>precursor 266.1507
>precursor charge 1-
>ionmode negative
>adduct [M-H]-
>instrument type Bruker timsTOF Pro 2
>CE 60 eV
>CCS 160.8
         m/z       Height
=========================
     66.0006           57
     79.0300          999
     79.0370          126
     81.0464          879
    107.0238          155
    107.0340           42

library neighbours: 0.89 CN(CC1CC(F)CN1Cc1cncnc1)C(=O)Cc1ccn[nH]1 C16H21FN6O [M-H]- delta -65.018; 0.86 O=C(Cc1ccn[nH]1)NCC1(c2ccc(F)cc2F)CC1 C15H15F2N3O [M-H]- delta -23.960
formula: C13H21N3O3
precursor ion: C13H20N3O3-
fragments: 107.0238 C5H3N2O-; 81.0464 C4H5N2-; 79.0300 C4H3N2-
smiles: COCC1CN(C(=O)Cc2ccn[nH]2)CC(C)(C)O1
